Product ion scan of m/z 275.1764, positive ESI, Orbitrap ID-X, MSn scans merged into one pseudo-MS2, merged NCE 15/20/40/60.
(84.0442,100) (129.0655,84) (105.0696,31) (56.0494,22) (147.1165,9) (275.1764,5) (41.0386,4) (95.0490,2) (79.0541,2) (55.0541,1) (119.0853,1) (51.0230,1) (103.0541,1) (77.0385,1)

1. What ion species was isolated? [M+H]+
2. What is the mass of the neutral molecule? 274.1681
3. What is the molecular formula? C16H22N2O2
4. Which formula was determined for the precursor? C16H23N2O2+
5. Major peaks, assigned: 147.1165 C11H15+; 129.0655 C5H9N2O2+; 105.0696 C8H9+; 84.0442 C4H6NO+; 56.0494 C3H6N+
6. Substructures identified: amide, lactam, benzene ring
7. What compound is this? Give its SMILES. Cc1ccccc1CC(C)(C)NC(=O)C1CCC(=O)N1
